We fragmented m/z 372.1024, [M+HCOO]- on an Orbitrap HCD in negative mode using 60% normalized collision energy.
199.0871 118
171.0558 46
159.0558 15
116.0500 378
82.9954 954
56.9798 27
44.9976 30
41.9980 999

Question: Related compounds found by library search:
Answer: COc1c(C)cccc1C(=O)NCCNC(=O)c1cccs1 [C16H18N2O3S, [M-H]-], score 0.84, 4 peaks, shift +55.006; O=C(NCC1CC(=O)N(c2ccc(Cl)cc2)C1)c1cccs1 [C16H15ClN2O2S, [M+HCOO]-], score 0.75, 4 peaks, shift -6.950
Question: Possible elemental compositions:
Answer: C17H17N3O2S (+0.2 ppm), C9H18F5N3O2S (+0.6 ppm), C9H19ClFN7OS (-0.7 ppm), C14H18FN3O3S (-3.3 ppm); 29 CHNOPSFCl formulas within 5 ppm
Question: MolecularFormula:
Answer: C17H17N3O2S
Question: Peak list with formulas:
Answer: 199.0871 C12H11N2O-, 171.0558 C10H7N2O-, 116.0500 C8H6N-, 82.9954 C4H3S-, 41.9980 CNO-
Question: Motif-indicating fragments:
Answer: 41.9980 = cyanate
Question: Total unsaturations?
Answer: 11
Question: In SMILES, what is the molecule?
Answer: N(CCCNC(=O)c1cc2ccccc2[nH]1)C(=O)c1cccs1
